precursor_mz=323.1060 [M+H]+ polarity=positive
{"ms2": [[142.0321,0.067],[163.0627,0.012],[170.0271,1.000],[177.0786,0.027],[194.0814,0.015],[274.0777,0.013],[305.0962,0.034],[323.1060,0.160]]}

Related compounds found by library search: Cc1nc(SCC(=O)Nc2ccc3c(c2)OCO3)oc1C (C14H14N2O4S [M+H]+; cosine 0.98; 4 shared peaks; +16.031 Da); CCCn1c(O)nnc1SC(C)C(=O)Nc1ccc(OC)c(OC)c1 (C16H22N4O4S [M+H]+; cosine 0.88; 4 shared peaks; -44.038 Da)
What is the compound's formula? C15H18N2O4S
Which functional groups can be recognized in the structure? amide, methoxy, thioether, benzene ring
State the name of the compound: N-(3,4-dimethoxyphenyl)-2-[(4,5-dimethyl-1,3-oxazol-2-yl)sulfanyl]acetamide
Top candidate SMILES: COc1ccc(NC(=O)CSc2nc(C)c(C)o2)cc1OC
Instrument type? Orbitrap ID-X
Which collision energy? NCE 20%
